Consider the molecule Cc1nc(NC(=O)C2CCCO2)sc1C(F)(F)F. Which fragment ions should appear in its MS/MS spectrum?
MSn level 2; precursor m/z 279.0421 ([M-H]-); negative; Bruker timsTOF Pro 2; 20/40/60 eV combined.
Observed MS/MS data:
over 30%:
139.052,259.036 [C10H9F2N2O2S-],279.042 [C10H10F3N2O2S-]
5 to 30%:
119.979 [C5N2S-],139.986 [C5HFN2S-],159.991 [C5H2F2N2S-],239.030 [C10H8FN2O2S-]
CCS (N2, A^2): 156.5
